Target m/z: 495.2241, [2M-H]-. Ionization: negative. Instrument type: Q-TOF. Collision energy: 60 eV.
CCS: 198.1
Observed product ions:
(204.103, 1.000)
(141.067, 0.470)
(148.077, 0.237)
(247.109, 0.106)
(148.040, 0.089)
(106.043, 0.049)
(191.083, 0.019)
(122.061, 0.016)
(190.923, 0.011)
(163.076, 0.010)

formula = C13H16N2O3
smiles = CC1NC(=O)N(Cc2cccc(O)c2)C(=O)C1C
